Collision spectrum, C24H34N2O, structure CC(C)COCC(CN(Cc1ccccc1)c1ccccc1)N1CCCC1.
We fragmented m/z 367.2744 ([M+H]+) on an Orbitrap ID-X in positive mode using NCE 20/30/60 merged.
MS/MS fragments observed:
big peaks, > 30 %:
184.169 [C11H22NO+], 84.080 [C5H10N+]
mid-size peaks, 5–30 %:
367.274 [C24H35N2O+], 196.112 [C14H14N+], 91.054 [C7H7+]
small peaks, ≤ 5 %:
296.201 [C20H26NO+], 110.096 [C7H12N+], 42.034 [C2H4N+]
